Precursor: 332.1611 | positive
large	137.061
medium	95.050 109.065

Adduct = [M+H]+
Neutral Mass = 331.1532
Candidate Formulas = C14H22FN3O5 (-1.6 ppm), C17H21N3O4 (+1.9 ppm), C20H20F3N (-2.9 ppm), C14H28ClF2NOS (-3.0 ppm), C16H26ClNO4 (-3.7 ppm); 44 CHNOPSFCl formulas within 10 ppm
Formula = C17H21N3O4
Groups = carboxylic acid, amide, piperidine, furan, pyrazole
Smiles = Cc1oc(C)c(C(=O)N2CCC(n3cc(C(=O)O)cn3)CC2)c1C
Instrument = Bruker timsTOF Pro 2
Collision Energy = 40 eV
Ccs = 183.7
